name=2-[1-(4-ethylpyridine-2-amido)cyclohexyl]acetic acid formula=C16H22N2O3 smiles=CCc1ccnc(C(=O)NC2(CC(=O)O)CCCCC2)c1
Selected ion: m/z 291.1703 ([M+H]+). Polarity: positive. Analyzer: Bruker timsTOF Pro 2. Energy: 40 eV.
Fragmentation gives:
30-100%: 106.0657 [C7H8N+] | 5-30%: 79.0546 [C6H7+] 81.0703 [C6H9+] 95.0861 [C7H11+] 134.0607 [C8H8NO+] 151.0874 [C8H11N2O+] | 0-5%: 77.0389 [C6H5+] 123.0809 [C8H11O+] 133.0760 [C8H9N2+] 231.1495 [C14H19N2O+]
